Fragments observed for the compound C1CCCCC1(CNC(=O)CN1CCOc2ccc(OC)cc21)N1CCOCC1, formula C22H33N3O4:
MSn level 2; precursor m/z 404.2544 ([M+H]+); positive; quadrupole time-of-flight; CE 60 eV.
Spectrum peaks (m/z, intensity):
Dominant: [150.056, 178.087]
Intermediate: [88.076, 135.032, 165.079]
Minor: [123.045, 137.060, 163.063]
CCS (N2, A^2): 190.0
